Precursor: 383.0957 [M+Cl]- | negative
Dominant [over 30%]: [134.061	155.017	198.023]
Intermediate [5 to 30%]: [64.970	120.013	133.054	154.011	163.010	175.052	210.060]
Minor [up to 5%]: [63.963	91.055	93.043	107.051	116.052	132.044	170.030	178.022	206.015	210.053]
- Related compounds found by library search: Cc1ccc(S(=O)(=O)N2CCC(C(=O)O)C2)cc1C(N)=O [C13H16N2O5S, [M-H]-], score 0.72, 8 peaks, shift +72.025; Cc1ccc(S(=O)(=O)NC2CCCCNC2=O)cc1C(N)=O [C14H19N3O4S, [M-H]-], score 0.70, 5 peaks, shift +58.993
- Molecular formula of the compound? C16H20N4O3S
- Annotated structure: Cc1ccc(S(=O)(=O)NC2CC2)cc1C(=O)NC(C)c1ncc[nH]1
- What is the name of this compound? 5-(cyclopropylsulfamoyl)-N-[(1R)-1-(1H-imidazol-2-yl)ethyl]-2-methylbenzamide
- Instrument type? Bruker timsTOF Pro 2
- Which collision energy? 60 eV
- CCS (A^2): 184.5
